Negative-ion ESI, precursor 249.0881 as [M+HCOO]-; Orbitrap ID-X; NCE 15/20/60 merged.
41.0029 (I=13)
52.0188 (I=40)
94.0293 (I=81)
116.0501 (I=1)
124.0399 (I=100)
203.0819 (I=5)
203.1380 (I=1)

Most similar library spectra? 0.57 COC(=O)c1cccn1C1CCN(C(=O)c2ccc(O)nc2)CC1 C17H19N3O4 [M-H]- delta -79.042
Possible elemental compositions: C11H12N2O2 (+0.1 ppm), C6H13ClN6 (+4.3 ppm)
Predicted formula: C11H12N2O2
Key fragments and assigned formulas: 203.0819 C11H11N2O2-, 52.0188 C3H2N-, 41.0029 C2HO-
Give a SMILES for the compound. NC(Cc1c[nH]c2ccccc12)C(=O)O
Proper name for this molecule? D-Tryptophan
